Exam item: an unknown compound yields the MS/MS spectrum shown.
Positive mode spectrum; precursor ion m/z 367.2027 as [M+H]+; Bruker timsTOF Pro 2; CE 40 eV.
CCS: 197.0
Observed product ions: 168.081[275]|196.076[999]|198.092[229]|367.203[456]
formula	C22H26N2O3
smiles	Cc1nc(-c2ccccc2)ccc1C(=O)N1CC(C)OC2(CCOCC2)C1
